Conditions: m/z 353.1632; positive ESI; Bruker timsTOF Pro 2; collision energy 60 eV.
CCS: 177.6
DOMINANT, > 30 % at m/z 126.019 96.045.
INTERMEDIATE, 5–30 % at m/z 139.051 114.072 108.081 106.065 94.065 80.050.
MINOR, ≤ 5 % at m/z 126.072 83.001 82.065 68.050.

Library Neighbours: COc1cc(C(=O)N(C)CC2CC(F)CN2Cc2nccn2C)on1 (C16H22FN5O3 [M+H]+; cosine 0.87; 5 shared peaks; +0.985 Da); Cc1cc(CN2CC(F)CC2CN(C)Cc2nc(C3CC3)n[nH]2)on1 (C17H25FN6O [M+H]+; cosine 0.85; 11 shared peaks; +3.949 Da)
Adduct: [M+H]+
Candidate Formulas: C16H21FN4O4 (+3.5 ppm), C12H26ClN6O2P (+4.5 ppm), C12H23F2N6O2P (-8.2 ppm), C16H24ClF3N2O (+8.5 ppm); 59 CHNOPSFCl formulas within 10 ppm
Formula: C16H21FN4O4
Precursor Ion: C16H22FN4O4+
Smiles: COc1cc(C(=O)N(C)CC2CC(F)CN2Cc2cc(C)no2)on1
